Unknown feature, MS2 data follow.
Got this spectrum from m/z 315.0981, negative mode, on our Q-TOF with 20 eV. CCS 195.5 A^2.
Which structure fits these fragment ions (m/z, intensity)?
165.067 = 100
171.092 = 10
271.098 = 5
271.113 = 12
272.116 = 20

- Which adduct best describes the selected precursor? [M-H]-
- Which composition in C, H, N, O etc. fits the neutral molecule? C16H16N2O5
- 2D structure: c12ccccc1OCCN(C(=O)c1nc(C)oc1C)C2C(=O)O
